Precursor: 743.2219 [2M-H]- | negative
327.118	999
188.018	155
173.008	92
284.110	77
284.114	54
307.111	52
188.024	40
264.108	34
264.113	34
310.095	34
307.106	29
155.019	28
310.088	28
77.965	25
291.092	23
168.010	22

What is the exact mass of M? 372.1155
What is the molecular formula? C16H21FN2O5S
Annotation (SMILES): c1(S(=O)(=O)N2CCCC(CC(N)=O)CC2)cc(C)cc(C(=O)O)c1F
Instrument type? Bruker timsTOF Pro 2
Which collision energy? 60 eV
CCS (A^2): 250.5
